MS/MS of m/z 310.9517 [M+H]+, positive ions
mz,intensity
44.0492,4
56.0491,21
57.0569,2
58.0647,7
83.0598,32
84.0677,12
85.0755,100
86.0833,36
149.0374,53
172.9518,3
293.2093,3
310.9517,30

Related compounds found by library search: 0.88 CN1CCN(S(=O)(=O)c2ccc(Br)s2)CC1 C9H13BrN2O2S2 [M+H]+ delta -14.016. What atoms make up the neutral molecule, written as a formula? C8H11BrN2O2S2. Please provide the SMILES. O=S(=O)(c1ccc(Br)s1)N1CCNCC1. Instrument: Orbitrap ID-X. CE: 30% (normalized).
